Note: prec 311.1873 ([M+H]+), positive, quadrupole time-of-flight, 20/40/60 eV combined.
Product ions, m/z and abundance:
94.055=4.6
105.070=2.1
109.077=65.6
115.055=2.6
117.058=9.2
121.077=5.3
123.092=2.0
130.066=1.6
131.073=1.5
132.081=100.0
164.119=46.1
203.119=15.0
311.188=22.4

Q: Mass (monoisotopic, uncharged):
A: 310.1794
Q: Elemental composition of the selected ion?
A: C18H23N4O+
Q: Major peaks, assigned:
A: 164.119 C9H14N3+; 132.081 C9H10N+; 109.077 C6H9N2+
Q: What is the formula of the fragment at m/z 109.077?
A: C6H9N2+
Q: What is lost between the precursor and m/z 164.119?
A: C9H9NO
Q: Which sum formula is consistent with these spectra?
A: C18H22N4O
Q: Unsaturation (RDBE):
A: 10
Q: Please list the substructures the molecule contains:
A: amide; tertiary amine; benzene ring; imidazole
Q: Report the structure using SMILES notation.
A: C1CN(C(C)C(=O)N2CCc3ccccc32)Cc2ncn(C)c21
